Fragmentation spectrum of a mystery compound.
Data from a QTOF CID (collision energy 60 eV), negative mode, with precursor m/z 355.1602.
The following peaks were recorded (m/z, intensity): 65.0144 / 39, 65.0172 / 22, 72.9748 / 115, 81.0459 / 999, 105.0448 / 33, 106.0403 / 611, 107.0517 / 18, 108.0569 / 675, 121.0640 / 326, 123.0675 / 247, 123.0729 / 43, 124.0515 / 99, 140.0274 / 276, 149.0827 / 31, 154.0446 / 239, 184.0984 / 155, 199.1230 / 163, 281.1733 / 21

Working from [M-H]-: M = 355.1602 + 1.0073 = 356.1675 Da.
Exam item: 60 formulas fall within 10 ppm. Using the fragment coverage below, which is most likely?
C19H24N4OS +1.1 ppm, 100%
C16H25FN4O2S -2.1 ppm, 99%
C9H22F2N10OS +2.2 ppm, 100%
C10H23F2N8O2P +7.1 ppm, 97%
Parsimony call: C19H24N4OS (+1.1 ppm, RDBE 10) beats C9H22F2N10OS, which covers the fragments equally but needs more heteroatom kinds.
Fragment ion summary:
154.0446 C6H8N3S-, loss of C13H15NO
140.0274 C5H6N3S-, loss of C14H17NO
108.0569 C5H6N3-, loss of C14H17NOS
106.0403 C5H4N3-, loss of C14H19NOS
72.9748 C2HOS-, loss of C17H22N4
The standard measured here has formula C19H24N4OS and structure Cc1cc(N)nc(SCC(=O)NC(C)c2ccc3c(c2)CCCC3)n1.
